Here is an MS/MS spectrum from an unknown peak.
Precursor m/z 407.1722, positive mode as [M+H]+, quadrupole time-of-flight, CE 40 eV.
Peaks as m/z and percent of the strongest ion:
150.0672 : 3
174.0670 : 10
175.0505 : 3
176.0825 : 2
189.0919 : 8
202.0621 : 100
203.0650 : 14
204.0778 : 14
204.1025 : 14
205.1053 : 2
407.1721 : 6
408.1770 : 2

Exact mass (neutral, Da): 406.1641. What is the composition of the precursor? C22H23N4O4+. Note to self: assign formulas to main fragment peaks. 204.1025 C12H14NO2+; 204.0778 C10H10N3O2+; 202.0621 C10H8N3O2+. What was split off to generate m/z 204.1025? C10H9N3O2. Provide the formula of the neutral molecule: C22H22N4O4. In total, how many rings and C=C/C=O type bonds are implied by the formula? 14. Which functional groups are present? amide; benzene ring; pyridine; pyrrolidine; pyrazole. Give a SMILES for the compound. Cn1cc(-n2cc(C(=O)N3CCCC3c3cccc4c3OCCO4)ccc2=O)cn1.
